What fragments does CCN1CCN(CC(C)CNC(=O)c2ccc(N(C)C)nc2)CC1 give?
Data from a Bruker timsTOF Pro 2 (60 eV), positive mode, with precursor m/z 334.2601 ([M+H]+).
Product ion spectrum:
BIG PEAKS (>30%): 94.0663 149.0716
MID-SIZE PEAKS (5-30%): 106.0538 121.0768
SMALL PEAKS (<5%): 79.0429 80.0503 92.0503 93.0584
Ion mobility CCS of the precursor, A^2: 188.5
